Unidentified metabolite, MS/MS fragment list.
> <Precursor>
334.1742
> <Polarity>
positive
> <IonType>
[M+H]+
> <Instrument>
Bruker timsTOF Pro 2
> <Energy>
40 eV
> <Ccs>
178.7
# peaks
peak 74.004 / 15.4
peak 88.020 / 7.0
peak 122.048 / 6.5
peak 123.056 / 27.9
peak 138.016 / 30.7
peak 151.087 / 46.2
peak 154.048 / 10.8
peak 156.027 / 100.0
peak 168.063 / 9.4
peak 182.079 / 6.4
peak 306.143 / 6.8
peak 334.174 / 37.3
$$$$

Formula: C15H22F3N3O2
Smiles: CCn1nc(C)c(C(=O)N2CC(C(F)(F)F)OC(C)(C)C2)c1C
